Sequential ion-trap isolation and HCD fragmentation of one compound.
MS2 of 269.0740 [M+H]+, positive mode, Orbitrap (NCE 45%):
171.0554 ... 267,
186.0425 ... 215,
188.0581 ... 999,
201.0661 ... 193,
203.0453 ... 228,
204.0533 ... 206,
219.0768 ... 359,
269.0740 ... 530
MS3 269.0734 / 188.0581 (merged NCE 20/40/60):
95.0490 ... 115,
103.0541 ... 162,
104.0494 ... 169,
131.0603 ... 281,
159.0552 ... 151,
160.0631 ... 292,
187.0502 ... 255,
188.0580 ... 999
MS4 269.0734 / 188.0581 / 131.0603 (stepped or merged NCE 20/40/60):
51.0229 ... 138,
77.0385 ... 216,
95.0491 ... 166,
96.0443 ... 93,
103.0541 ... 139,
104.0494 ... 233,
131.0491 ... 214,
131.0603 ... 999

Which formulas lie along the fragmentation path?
C12H11F2N2O3+, minus C2H3F2O gives C10H8N2O2+
formula	C12H10F2N2O3
name	zardaverine
smiles	COc1cc(-c2ccc(=O)[nH]n2)ccc1OC(F)F
